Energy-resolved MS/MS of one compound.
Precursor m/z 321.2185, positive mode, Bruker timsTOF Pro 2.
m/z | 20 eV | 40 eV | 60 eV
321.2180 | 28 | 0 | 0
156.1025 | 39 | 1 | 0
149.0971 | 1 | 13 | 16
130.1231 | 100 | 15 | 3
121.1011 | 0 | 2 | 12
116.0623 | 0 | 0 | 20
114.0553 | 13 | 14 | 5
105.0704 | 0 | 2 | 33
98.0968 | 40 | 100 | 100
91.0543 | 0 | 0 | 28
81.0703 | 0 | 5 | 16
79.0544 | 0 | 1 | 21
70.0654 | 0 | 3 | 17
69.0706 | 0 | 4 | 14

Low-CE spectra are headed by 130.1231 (C7H16NO+); high-CE spectra are headed by 98.0968 (C6H12N+).
Q: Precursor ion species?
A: [M+H]+
Q: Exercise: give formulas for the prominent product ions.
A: 156.1025 C8H14NO2+; 149.0971 C10H13O+; 130.1231 C7H16NO+; 121.1011 C9H13+; 116.0623 C9H8+; 114.0553 C5H8NO2+; 105.0704 C8H9+; 98.0968 C6H12N+
Q: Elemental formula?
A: C18H28N2O3
Q: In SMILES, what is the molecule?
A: COC1CCN(C(=O)NCCc2cc(C)c(O)c(C)c2)C(C)C1
